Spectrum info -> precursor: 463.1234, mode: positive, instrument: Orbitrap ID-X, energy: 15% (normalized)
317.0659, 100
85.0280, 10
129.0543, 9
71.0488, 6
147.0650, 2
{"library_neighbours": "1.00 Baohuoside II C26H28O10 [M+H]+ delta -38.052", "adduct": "[M+H]+", "candidate_formulas": "C22H22O11 (-0.2 ppm), C17H25ClFN6O2PS (-1.9 ppm), C19H25ClF5O3P (+2.4 ppm), C15H19F5N4O7 (-2.7 ppm), C15H18F3N8O4P (+4.4 ppm); 181 CHNOPSFCl formulas within 5 ppm", "formula": "C22H22O11", "fragments": "317.0659 C16H13O7+; 129.0543 C6H9O3+; 85.0280 C4H5O2+; 71.0488 C4H7O+", "neutral_losses": "C6H10O4 (an anhydro-deoxyhexose) to 317.0659", "class": "Flavonoid glycosides", "smiles": "COc1cc(O)c2c(=O)c(OC3OC(C)C(O)C(O)C3O)c(-c3ccc(O)cc3)oc2c1O"}
